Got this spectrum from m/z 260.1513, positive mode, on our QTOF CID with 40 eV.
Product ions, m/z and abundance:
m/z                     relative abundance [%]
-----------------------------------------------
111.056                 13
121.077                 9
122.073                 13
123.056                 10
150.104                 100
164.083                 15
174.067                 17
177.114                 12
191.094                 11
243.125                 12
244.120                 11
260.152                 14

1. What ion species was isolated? [M+H]+
2. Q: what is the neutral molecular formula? C13H17N5O
3. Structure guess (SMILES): Cc1cc(=O)[nH]c(CNc2ccnc(C(C)C)n2)n1
